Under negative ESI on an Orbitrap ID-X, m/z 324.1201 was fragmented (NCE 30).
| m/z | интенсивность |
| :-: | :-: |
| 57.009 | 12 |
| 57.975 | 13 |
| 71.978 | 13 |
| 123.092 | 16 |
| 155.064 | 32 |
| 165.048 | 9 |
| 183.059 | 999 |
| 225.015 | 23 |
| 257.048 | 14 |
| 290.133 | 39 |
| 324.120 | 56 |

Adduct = [M-H]-
Candidate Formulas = C15H23N3OS2 (-2.7 ppm), C13H14F3N7 (+3.4 ppm), C11H20FN3O7 (-3.5 ppm); 21 CHNOPSFCl formulas within 5 ppm
Formula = C15H23N3OS2
Smiles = CCc1c(C(=O)NNC(=S)NC2CCCCC2)csc1C
